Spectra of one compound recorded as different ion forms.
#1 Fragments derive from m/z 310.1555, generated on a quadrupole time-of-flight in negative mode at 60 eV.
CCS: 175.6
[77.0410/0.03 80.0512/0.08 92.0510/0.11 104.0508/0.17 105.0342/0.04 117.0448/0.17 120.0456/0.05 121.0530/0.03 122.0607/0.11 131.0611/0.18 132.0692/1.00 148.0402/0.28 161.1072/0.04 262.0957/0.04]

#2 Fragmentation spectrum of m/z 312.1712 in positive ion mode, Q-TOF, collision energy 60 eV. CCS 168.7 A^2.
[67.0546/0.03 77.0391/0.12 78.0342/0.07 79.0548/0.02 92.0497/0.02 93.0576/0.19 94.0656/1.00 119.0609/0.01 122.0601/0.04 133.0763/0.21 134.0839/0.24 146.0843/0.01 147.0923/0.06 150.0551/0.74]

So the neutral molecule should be 311.1628 from 310.1555 as [M-H]-, 311.1639 from 312.1712 as [M+H]+.
What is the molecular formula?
C18H21N3O2
Top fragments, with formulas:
from the [M-H]- precursor, 148.0402 C8H6NO2-; 132.0692 C8H8N2-; 131.0611 C8H7N2-; 117.0448 C7H5N2-; 104.0508 C7H6N-
Structure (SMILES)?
CCN1CCN(C(=O)c2c(C)cc(C)[nH]c2=O)c2ccccc21
Which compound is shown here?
3-(4-ethyl-1,2,3,4-tetrahydroquinoxaline-1-carbonyl)-4,6-dimethyl-1,2-dihydropyridin-2-one
